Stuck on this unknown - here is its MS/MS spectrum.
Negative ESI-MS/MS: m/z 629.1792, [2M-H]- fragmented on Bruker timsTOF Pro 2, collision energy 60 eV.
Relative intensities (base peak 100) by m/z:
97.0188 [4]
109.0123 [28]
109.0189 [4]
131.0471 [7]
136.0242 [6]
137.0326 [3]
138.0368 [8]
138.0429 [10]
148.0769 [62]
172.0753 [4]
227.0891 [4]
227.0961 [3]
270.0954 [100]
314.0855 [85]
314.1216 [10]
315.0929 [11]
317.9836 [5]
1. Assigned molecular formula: C17H17NO3S
2. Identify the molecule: 4-(3-oxo-3-{4H,5H,6H,7H-thieno[3,2-c]pyridin-5-yl}propyl)benzoic acid
3. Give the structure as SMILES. O=C(O)c1ccc(CCC(=O)N2CCc3sccc3C2)cc1
